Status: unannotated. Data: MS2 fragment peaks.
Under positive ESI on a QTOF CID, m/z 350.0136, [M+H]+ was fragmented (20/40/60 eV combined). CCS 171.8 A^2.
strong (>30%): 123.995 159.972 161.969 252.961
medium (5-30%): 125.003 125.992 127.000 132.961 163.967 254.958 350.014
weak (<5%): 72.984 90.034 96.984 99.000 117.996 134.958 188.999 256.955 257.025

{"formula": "C12H13Cl2N3O3S", "smiles": "Cc1noc(C)c1S(=O)(=O)N(C)Cc1ncc(Cl)cc1Cl"}
